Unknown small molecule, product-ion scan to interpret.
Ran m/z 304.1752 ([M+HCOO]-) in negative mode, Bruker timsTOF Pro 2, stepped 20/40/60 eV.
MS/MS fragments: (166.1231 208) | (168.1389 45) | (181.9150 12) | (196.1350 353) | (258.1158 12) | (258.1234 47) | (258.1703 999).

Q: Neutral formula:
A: C13H25NO4
Q: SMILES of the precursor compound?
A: CCC(C)C(=O)NCC1(OCCO)CCOCC1
